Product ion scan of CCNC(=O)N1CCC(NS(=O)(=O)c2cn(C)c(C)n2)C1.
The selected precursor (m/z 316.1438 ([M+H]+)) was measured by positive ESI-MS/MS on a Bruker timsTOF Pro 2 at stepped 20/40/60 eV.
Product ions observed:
70.0657/3.4;
95.0608/7.1;
97.0765/7.0;
101.0171/2.1;
143.0277/2.8;
159.0226/39.7;
176.0491/4.3;
177.0331/2.3;
245.1070/27.4;
271.0866/100.0;
316.1441/36.2
Collision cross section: 169.0
